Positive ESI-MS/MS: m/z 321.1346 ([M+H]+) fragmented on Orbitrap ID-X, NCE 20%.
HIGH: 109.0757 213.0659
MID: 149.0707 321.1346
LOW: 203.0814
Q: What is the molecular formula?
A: C18H16N4O2
Q: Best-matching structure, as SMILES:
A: Cc1cccnc1NC(=O)Cn1cnc(-c2ccccc2)cc1=O
